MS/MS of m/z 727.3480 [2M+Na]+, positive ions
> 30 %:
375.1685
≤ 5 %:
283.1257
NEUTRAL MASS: 352.1787
FORMULA: C21H24N2O3
INSTRUMENT: Bruker timsTOF Pro 2
COLLISION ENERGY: 40 eV
CCS: 268.9
